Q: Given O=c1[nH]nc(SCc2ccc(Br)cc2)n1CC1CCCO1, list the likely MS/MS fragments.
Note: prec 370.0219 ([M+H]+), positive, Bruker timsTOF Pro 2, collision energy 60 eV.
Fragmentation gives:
peak	mass	Int.	assignment
1	89.0394	17	C7H5+
2	90.0470	27	C7H6+
3	168.9653	100	C7H6Br+
